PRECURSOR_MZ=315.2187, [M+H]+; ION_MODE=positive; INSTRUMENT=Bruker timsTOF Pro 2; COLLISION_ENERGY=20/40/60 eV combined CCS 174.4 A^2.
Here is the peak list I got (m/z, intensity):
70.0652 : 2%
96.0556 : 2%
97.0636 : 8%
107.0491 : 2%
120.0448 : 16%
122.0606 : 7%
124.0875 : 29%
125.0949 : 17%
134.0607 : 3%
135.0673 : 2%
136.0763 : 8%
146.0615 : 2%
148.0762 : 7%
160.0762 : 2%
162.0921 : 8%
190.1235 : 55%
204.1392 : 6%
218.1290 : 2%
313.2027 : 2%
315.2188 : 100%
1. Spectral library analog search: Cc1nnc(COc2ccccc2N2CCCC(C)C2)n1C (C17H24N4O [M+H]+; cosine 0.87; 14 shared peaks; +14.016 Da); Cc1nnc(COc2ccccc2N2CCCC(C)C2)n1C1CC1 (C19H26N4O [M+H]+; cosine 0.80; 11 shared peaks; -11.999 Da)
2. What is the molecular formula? C18H26N4O
3. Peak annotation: 204.1392 C13H18NO+; 190.1235 C12H16NO+; 162.0921 C10H12NO+; 148.0762 C9H10NO+; 136.0763 C8H10NO+; 124.0875 C6H10N3+; 122.0606 C7H8NO+; 120.0448 C7H6NO+
4. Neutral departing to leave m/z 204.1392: C5H9N3
5. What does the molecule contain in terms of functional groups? aniline nitrogen, benzene ring, piperidine
6. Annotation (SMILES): CCn1c(C)nnc1COc1ccccc1N1CCCC(C)C1
7. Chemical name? 1-{2-[(4-ethyl-5-methyl-4H-1,2,4-triazol-3-yl)methoxy]phenyl}-3-methylpiperidine
